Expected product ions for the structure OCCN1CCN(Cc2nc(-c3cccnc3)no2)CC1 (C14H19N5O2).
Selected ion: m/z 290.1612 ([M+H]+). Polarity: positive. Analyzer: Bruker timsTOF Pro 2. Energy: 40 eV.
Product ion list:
70.0655 42 C4H8N+
82.0654 3 C5H8N+
86.0603 2 C4H8NO+
97.0760 8 C5H9N2+
98.0839 69 C5H10N2+
100.0760 100 C5H10NO+
112.0998 5 C6H12N2+
113.1073 4 C6H13N2+
128.0948 12
141.1016 2 C7H13N2O+
143.1182 89 C7H15N2O+
